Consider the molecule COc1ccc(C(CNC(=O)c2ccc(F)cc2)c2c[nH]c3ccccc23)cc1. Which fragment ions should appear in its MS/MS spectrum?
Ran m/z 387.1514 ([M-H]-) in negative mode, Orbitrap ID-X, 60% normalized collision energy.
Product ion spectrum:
mz,intensity,formula
41.998,74,CNO-
116.050,7,C8H6N-
138.035,17,C10H4N-
220.076,100,C15H10NO-
